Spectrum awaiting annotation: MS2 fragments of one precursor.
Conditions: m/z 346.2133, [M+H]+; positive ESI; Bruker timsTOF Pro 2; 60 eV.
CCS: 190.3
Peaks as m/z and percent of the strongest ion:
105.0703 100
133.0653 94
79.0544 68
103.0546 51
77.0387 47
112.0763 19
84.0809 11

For [M+H]+ the neutral molecule weighs 346.2133 - 1.0073 = 345.2060.
Accurate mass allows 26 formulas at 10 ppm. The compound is C19H27N3O3 (+2.3 ppm, 8 rings plus double bonds).
Product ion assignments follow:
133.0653 C9H9O+, loss of C10H19N3O2
112.0763 C6H10NO+, loss of C13H18N2O2
105.0703 C8H9+, loss of C11H19N3O3
103.0546 C8H7+, loss of C11H21N3O3
84.0809 C5H10N+, loss of C14H18N2O3; tetrahydropyridinium (piperidine type)
79.0544 C6H7+, loss of C13H21N3O3
77.0387 C6H5+, loss of C13H23N3O3; phenyl
Annotation: CCc1ccc(C(=O)NC(C)CNC(=O)C2CCCC(=O)N2C)cc1, C19H27N3O3
Configuration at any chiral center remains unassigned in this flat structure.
